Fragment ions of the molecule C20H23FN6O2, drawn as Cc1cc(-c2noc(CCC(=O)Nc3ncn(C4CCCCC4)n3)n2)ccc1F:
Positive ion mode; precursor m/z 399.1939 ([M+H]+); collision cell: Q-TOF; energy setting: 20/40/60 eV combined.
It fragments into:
high (> 30 %)	139.062 167.057 205.078 [C11H10FN2O+] 233.073 [C12H10FN2O2+] 399.194 [C20H24FN6O2+]
mid (5–30 %)	121.052 162.073 317.116 [C14H14FN6O2+]
CCS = 197.4
